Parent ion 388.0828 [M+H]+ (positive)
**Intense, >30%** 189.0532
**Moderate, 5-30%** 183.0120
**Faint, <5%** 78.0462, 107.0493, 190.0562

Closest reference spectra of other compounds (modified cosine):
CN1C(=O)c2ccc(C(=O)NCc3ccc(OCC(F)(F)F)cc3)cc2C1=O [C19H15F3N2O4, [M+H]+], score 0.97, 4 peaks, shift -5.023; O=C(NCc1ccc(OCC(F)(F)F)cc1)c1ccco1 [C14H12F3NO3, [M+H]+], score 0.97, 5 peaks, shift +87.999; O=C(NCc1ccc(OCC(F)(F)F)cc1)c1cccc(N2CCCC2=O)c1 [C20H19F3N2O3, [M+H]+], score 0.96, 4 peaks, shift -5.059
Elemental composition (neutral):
C17H16F3NO4S
MS2 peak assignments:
189.0532 C9H8F3O+, 107.0493 C7H7O+
Key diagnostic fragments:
107.0493 = hydroxybenzyl
Contained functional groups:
amide, sulfone, benzene ring, trifluoromethyl
Give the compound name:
2-methanesulfonyl-N-{[4-(2,2,2-trifluoroethoxy)phenyl]methyl}benzamide
Deduced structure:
CS(=O)(=O)c1ccccc1C(=O)NCc1ccc(OCC(F)(F)F)cc1
Instrument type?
Bruker timsTOF Pro 2
CE:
stepped 20/40/60 eV
Collision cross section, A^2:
184.0
